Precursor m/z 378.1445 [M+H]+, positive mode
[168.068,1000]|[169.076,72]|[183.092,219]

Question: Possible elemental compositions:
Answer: C21H19N3O4 (-0.9 ppm), C16H19F4N3O3 (+2.6 ppm), C18H20FN3O5 (-3.9 ppm), C14H16F5N7 (-4.0 ppm); 52 CHNOPSFCl formulas within 5 ppm
Question: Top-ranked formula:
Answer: C21H19N3O4
Question: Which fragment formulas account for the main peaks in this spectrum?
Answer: 169.076 C11H9N2+, 168.068 C11H8N2+
Question: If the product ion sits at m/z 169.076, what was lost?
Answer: C10H11NO4
Question: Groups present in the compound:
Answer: amide; benzene ring; pyridine
Question: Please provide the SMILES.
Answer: c1ccc(CNC(=O)C(C)Oc2ccc3c(c2)OCO3)c(-c2ccncc2)n1
Question: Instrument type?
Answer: Orbitrap ID-X
Question: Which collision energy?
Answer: 45% (normalized)
